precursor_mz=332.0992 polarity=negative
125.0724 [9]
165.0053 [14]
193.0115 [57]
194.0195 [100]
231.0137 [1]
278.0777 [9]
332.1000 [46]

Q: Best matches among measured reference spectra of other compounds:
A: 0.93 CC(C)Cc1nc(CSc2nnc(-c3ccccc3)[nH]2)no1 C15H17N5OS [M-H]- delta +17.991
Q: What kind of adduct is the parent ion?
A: [M-H]-
Q: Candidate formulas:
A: C15H16FN5OS (+1.6 ppm), C10H20FNO10 (-1.9 ppm), C8H24N5O3PS2 (+2.0 ppm), C12H23ClF2NO3P (-2.2 ppm), C8H21Cl2N7O3 (-5.5 ppm); 65 CHNOPSFCl formulas within 10 ppm
Q: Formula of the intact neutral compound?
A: C15H16FN5OS
Q: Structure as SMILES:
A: CC(C)(C)c1nc(CSc2nnc(-c3ccccc3F)[nH]2)no1
Q: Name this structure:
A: 5-tert-butyl-3-({[5-(2-fluorophenyl)-4H-1,2,4-triazol-3-yl]sulfanyl}methyl)-1,2,4-oxadiazole
Q: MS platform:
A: Bruker timsTOF Pro 2
Q: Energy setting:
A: 20 eV
Q: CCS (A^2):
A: 182.2
